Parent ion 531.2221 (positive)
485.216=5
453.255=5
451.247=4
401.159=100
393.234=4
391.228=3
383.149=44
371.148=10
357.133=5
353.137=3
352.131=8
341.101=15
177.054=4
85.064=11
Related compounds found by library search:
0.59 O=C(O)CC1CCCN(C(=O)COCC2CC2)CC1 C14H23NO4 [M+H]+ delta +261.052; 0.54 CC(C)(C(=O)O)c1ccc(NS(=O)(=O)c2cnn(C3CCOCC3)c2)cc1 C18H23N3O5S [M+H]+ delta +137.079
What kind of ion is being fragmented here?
[M+H]+
So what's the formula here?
C28H34O10
Precursor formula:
C28H35O10+
What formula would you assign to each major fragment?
401.159 C22H25O7+; 383.149 C22H23O6+; 85.064 C5H9O+
Unsaturation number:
12
Which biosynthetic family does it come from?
Shikimates and Phenylpropanoids > Lignans > Dibenzocyclooctadienes lignans
Which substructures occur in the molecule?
lactone; alcohol; methoxy; benzene ring
Proper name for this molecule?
Gomisin D
What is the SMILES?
COc1cc2c(c(OC)c1OC)-c1c3cc4c(c1OCC(C)C(C)(O)C(=O)OC2C(C)(O)C(C)C3)OCO4
Family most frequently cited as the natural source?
Schisandraceae
Which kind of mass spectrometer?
Orbitrap ID-X
Energy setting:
20% (normalized)
